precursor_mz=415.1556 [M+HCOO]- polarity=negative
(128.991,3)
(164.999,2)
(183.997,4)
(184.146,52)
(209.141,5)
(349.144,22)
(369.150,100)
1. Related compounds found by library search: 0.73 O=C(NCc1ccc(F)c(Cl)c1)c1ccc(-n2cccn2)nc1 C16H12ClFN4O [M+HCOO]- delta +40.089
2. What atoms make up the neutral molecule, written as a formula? C17H24ClFN4O2
3. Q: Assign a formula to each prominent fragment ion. 369.150 C17H23ClFN4O2-; 349.144 C17H22ClN4O2-; 209.141 C10H17N4O-; 184.146 C9H18N3O-; 183.997 C8H4ClFNO-
4. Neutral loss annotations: CH2O2 (formic acid from the adduct) to 369.150
5. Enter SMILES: CC(C)NC(=O)CN1CCN(C(=O)NCc2ccc(Cl)cc2F)CC1
6. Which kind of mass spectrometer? Bruker timsTOF Pro 2
7. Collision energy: 20/40/60 eV combined
8. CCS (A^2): 202.1
